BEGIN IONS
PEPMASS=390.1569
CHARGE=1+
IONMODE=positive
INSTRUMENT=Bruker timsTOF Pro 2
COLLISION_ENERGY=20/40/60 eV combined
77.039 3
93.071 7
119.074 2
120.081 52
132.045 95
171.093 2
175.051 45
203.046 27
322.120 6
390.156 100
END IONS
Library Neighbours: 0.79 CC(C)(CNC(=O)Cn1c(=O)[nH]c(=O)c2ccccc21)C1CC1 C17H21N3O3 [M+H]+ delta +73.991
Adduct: [M+H]+
Formula: C21H19N5O3
Diagnostic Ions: 77.039 = phenyl
Name: 2-(2,4-dioxo-1,2,3,4-tetrahydroquinazolin-1-yl)-N-({4-[(1H-imidazol-1-yl)methyl]phenyl}methyl)acetamide
Smiles: O=C(Cn1c(=O)[nH]c(=O)c2ccccc21)NCc1ccc(Cn2ccnc2)cc1
